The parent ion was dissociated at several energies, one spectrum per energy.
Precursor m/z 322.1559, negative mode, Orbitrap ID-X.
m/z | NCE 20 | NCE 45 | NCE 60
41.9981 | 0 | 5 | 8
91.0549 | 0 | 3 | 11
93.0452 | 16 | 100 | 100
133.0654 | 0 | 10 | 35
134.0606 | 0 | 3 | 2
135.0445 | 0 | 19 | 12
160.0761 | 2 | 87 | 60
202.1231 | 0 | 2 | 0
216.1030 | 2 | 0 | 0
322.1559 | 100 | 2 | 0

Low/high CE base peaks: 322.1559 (C19H20N3O2-) / 93.0452 (C5H5N2-).
What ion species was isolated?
[M-H]-
Molecular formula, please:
C19H21N3O2
Proposed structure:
Cc1ccc(C(=O)N2CCCC(C(=O)Nc3ccncc3)C2)cc1
